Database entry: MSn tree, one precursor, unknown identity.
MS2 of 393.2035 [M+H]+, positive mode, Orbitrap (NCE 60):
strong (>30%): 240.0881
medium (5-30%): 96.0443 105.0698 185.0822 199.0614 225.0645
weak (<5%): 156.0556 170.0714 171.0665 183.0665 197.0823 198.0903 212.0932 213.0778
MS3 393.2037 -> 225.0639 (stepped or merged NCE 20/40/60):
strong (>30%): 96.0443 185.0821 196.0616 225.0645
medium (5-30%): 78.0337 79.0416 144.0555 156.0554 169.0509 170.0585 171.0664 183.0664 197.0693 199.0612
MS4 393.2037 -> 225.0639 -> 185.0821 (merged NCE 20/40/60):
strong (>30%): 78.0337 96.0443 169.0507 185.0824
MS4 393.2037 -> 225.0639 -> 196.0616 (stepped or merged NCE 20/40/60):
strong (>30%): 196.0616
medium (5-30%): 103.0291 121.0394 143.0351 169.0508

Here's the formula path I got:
C21H25N6O2+ -(C10H18NO)-> C11H7N5O+ -(CHO)-> C10H6N5+
1. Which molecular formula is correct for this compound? C21H24N6O2
2. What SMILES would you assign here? C(=O)(Nc1c(-c2cnn(C)c2)nc2ccccn12)N1CC2CC3CC2C1C3OC
